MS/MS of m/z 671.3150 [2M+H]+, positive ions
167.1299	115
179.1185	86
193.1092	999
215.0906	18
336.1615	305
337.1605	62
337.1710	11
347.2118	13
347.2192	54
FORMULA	C14H21N7OS
GROUPS	urea
SMILES	CCCc1nnc(NC(=O)NCc2nnc3n2CCCCC3)s1
INSTRUMENT	Bruker timsTOF Pro 2
COLLISION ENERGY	40 eV
CCS	262.4
